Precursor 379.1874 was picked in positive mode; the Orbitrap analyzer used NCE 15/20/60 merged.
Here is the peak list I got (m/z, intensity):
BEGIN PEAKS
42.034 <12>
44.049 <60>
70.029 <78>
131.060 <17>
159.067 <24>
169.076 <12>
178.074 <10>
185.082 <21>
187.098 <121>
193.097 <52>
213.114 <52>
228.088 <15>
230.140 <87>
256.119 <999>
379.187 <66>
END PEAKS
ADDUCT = [M+H]+
FORMULA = C20H22N6O2
SMILES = COc1ccccc1NC(=O)NCCn1nc(-c2cnccn2)cc1C1CC1
